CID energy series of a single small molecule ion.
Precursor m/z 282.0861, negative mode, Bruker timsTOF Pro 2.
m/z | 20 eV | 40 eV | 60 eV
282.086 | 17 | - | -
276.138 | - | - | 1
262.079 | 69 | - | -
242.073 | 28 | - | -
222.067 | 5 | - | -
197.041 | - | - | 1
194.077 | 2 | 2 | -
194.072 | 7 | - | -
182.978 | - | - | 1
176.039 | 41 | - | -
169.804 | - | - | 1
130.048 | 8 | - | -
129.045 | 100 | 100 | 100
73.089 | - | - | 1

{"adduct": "[M-H]-", "fragments": "262.079 C13H10F2N3O-, 242.073 C13H9FN3O-, 129.045 C8H5N2-", "formula": "C13H12F3N3O", "smiles": "O=C(NCCCC(F)(F)F)c1ccnc2ccncc12", "name": "N-(4,4,4-trifluorobutyl)-1,6-naphthyridine-4-carboxamide"}
